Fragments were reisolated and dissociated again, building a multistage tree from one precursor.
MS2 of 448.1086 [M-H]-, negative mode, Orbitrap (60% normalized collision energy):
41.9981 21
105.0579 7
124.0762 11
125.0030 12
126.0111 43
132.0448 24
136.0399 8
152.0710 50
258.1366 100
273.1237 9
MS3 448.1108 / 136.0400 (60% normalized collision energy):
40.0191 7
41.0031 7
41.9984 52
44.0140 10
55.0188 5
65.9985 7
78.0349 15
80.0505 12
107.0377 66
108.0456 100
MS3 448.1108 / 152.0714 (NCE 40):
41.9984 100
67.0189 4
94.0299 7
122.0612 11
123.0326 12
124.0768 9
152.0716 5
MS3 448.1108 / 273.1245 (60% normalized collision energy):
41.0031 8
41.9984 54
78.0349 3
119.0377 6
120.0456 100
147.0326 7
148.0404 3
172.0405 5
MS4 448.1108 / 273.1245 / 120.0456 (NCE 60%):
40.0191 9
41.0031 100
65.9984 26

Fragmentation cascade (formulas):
C21H23ClN3O4S-, minus C14H17ClN2O2S gives C7H6NO2-
C21H23ClN3O4S-, minus C13H13ClN2O2S gives C8H10NO2-
formula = C21H24ClN3O4S
smiles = CCC1CC(C(=O)Nc2ccc(C)c(S(=O)(=O)Nc3ccc(Cl)cc3)c2)CC(=O)N1
